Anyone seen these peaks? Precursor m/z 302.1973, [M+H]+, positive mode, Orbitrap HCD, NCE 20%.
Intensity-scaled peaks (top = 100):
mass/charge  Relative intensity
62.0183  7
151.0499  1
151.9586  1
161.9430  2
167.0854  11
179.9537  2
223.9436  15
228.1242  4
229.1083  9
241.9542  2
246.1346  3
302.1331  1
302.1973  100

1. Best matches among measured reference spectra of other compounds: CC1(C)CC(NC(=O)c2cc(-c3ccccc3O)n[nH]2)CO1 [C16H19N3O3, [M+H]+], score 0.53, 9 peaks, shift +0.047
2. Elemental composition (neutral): C16H23N5O
3. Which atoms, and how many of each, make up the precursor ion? C16H24N5O+
4. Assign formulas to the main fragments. 229.1083 C12H13N4O+, 228.1242 C12H14N5+
5. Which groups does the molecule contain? amide, pyridine, pyrrolidine, imidazole
6. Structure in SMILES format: Cn1c(N2CCC(C(=O)NC(C)(C)C)C2)nc2cccnc21
